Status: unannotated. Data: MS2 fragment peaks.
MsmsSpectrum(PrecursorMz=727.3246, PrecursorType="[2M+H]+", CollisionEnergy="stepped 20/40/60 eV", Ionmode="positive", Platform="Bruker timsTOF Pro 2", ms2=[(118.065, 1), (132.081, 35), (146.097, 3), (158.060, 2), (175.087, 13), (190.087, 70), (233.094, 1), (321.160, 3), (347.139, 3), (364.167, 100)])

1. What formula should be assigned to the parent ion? C42H43N6O6+
2. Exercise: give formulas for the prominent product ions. 364.167 C21H22N3O3+; 321.160 C20H21N2O2+; 190.087 C11H12NO2+; 175.087 C10H11N2O+; 132.081 C9H10N+
3. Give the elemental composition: C21H21N3O3
4. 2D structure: Cc1ccc2[nH]c(C(=O)NC(C)c3cccc(N4CCOC4=O)c3)cc2c1
5. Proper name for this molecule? 5-methyl-N-{1-[3-(2-oxo-1,3-oxazolidin-3-yl)phenyl]ethyl}-1H-indole-2-carboxamide
